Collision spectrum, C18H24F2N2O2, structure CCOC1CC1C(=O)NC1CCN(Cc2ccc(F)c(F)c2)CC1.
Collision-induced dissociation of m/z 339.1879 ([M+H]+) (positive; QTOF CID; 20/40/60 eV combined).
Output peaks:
m/z | Int. | label
127.036 | 100 | C7H5F2+
339.189 | 46 | C18H25F2N2O2+
208.094 | 40 | C12H12F2N+
210.109 | 31 | C12H14F2N+
85.029 | 25 | C4H5O2+
293.147 | 12 | C16H19F2N2O+
101.020 | 3 | 
227.136 | 3 | C12H17F2N2+
CCS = 182.6
